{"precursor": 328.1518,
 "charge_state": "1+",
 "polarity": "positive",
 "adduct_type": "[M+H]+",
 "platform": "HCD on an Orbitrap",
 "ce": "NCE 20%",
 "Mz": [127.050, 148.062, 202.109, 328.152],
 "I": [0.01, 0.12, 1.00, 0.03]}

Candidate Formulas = C15H17N7O2 (+0.5 ppm), C11H22FN3O7 (+1.1 ppm), C15H25N3OS2 (+1.9 ppm), C10H17F4N7O (+4.4 ppm); 22 CHNOPSFCl formulas within 5 ppm
Formula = C15H17N7O2
Fragments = 202.109 C10H12N5+, 148.062 C6H6N5+
Name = 6-{4-[(5-methoxypyrimidin-2-yl)oxy]piperidin-1-yl}-9H-purine
Smiles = COc1cnc(OC2CCN(c3ncnc4nc[nH]c34)CC2)nc1
